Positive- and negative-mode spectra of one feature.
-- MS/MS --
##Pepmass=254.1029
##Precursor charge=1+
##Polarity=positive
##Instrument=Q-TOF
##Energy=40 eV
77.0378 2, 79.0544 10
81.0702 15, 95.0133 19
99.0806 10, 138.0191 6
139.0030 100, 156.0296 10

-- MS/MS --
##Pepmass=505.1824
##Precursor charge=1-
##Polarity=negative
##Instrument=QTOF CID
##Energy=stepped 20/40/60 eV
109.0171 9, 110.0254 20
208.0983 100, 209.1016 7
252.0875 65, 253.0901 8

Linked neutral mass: 253.0956 from 254.1029 as [M+H]+; 253.0948 from 505.1824 as [2M-H]-
Question: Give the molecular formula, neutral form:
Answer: C12H15NO5
Question: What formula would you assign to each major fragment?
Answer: from the [2M-H]- precursor, 252.0875 C12H14NO5-, 208.0983 C11H14NO3-, 110.0254 C5H4NO2-, 109.0171 C5H3NO2-
Question: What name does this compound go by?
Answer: 5-{[1-(oxolan-2-yl)ethyl]carbamoyl}furan-2-carboxylic acid
Question: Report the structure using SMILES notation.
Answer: c1(C(=O)NC(C)C2CCCO2)ccc(C(=O)O)o1
